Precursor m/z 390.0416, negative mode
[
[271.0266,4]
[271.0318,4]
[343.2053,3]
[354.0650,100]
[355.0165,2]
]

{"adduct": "[M+Cl]-", "formula": "C18H14ClN3O3", "fragments": "354.0650 C18H13ClN3O3-, 271.0266 C14H8ClN2O2-", "smiles": "c1cc(C(=O)Nc2ccccc2NC(=O)c2cc(C)no2)ccc1Cl", "instrument": "Bruker timsTOF Pro 2", "collision_energy": "20 eV", "ccs": "190.9"}
